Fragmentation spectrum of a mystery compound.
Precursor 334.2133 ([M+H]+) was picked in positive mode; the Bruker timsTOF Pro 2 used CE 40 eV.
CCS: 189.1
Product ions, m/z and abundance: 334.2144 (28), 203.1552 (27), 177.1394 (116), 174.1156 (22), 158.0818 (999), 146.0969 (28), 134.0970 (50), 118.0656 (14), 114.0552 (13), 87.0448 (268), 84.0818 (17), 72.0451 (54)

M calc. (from [M+H]+): 334.2133 - 1.0073 = 333.2060 Da
Entry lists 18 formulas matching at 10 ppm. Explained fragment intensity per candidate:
C11H27N9OS +0.3 ppm, 94%
C18H27N3O3 +2.3 ppm, 100%
C12H28N7O2P +5.4 ppm, 97%
C11H24FN9O2 +7.0 ppm, 97%
Equal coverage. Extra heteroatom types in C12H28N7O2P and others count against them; C18H27N3O3 stands (+2.3 ppm, RDBE 7).
Interpretation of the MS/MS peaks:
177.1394 C11H17N2+, loss of C7H11NO3
158.0818 C7H12NO3+, loss of C11H16N2
134.0970 C9H12N+, loss of C9H16N2O3
87.0448 C4H7O2+, loss of C14H21N3O
72.0451 C3H6NO+, loss of C15H22N2O2
Which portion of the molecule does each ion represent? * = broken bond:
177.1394 *N1CCN(c2cccc(C)c2)CC1
158.0818 *CCNC(=O)C1COCCO1
87.0448 *C1COCCO1
72.0451 *CCNC(*)=O
With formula C18H27N3O3, the structure that explains the spectrum is Cc1cccc(N2CCN(CCNC(=O)C3COCCO3)CC2)c1.
